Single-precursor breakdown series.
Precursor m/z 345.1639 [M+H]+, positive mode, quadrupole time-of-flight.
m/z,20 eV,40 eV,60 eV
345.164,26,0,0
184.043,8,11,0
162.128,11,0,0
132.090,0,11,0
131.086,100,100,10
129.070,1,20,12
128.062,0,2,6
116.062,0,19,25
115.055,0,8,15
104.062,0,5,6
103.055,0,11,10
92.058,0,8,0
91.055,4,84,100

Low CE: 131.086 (C10H11+) most intense. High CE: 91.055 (C7H7+) most intense.
1. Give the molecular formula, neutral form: C19H24N2O2S
2. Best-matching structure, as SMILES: CC(c1cccc(S(N)(=O)=O)c1)N(C)Cc1ccccc1C1CC1
